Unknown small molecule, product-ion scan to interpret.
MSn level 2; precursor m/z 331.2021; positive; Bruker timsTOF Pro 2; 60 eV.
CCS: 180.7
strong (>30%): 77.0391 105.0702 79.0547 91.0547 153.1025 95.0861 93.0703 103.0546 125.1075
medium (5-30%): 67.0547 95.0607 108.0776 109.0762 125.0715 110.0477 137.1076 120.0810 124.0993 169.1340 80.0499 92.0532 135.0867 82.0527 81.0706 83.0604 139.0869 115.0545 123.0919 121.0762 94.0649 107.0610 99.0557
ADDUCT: [M+H]+
NEUTRAL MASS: 330.1943
FRAGMENTS: 153.1025 C8H13N2O+; 105.0702 C8H9+; 103.0546 C8H7+; 95.0861 C7H11+; 93.0703 C7H9+; 91.0547 C7H7+; 79.0547 C6H7+; 77.0391 C6H5+
FORMULA: C19H26N2O3
SMILES: COCC1(c2noc(COc3cc(C)cc(C)c3)n2)CCCCC1
